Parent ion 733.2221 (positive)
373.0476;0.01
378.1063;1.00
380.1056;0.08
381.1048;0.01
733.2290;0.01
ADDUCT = [2M+Na]+
FORMULA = C16H19F2N3O2S
PRECURSOR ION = C32H38F4N6NaO4S2+
INSTRUMENT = Bruker timsTOF Pro 2
COLLISION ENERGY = 20 eV
CCS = 264.3
